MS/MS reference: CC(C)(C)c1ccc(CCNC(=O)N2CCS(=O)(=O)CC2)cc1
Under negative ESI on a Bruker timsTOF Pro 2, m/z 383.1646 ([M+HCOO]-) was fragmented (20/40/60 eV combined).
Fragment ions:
m/z: 134.0282 219.1506 245.1650 337.1590 383.1636
intensity: 0.40 0.03 0.05 1.00 0.03
ann: [C4H8NO2S-] [C13H19N2O-] [C15H21N2O-] [C17H25N2O3S-] -
CCS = 189.4
